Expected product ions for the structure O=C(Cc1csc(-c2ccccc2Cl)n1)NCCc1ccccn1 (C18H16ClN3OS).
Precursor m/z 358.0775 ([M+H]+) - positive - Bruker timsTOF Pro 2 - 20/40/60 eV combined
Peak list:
peak_mz = np.array([106.0659,123.0924,138.0114,207.9990,235.9939,358.0779])
height = np.array([50,23,10,38,100,69])
ann = ["C7H8N+","C7H11N2+","","C10H7ClNS+","C11H7ClNOS+","C18H17ClN3OS+"]
CCS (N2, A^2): 181.1
